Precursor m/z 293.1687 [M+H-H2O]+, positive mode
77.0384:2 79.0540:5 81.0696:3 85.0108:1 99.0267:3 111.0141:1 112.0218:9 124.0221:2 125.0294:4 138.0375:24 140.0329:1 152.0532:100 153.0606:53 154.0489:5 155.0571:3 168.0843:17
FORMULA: C16H26N2O2S
FRAGMENTS: 168.0843 C9H14NS+, 153.0606 C8H11NS+, 152.0532 C8H10NS+, 138.0375 C7H8NS+, 112.0218 C5H6NS+
RDBE: 5
SMILES: CC(NC(=O)CC(C)(O)C1CC1)c1nc(C(C)(C)C)cs1
INSTRUMENT: Bruker timsTOF Pro 2
COLLISION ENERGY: 60 eV
CCS: 170.7
